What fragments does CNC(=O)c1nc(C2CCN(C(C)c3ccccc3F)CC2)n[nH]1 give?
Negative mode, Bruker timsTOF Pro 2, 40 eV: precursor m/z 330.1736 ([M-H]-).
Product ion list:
151.063 100 C6H7N4O-
206.104 60 C9H12N5O-
330.175 26 C17H21FN5O-
234.136 20 C11H16N5O-
177.115 9 C9H13N4-
273.152 8 C15H18FN4-
94.042 6
165.079 5 C7H9N4O-
117.045 3 C7H5N2-
95.031 2 C6H4F-
CCS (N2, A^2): 189.3
